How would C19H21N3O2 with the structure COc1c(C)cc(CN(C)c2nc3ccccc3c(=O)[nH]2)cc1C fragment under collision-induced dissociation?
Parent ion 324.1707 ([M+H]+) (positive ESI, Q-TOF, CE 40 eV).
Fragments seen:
strong (>30%): 149.0966 [C10H13O+]
medium (5-30%): 105.0700 [C8H9+] 134.0728 [C7H8N3+]
weak (<5%): 91.0546 [C7H7+] 133.0649 [C9H9O+]
